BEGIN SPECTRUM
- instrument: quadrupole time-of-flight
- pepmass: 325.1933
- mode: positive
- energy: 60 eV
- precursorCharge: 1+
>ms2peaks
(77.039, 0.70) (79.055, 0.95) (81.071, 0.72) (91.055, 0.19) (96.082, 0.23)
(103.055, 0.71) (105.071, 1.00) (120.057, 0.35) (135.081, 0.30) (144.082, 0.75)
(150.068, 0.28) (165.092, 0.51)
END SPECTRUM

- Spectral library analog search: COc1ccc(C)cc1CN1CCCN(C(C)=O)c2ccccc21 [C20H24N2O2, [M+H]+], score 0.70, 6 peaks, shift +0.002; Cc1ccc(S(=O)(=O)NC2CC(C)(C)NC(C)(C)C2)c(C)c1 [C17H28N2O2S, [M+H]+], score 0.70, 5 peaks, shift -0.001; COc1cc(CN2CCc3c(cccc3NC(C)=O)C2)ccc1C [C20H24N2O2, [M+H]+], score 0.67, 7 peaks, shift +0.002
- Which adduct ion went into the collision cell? [M+H]+
- Which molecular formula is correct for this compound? C17H25FN2O3
- Identify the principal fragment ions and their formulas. 144.082 C7H11FNO+; 103.055 C8H7+; 81.071 C6H9+
- Canonical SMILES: C1CCN(C(=O)NC(C)c2ccc(OC)cc2OC)CC1(C)F
